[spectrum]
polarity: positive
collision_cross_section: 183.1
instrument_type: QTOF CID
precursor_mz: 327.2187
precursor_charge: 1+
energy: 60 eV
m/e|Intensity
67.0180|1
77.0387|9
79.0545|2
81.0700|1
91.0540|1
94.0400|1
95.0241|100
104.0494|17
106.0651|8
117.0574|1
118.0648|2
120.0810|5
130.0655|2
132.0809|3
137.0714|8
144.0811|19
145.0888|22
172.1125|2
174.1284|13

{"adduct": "[M+H]+", "formula": "C19H26N4O", "smiles": "CC(C)n1ccc(C(=O)NCC2CCN(c3ccccc3)CC2)n1"}
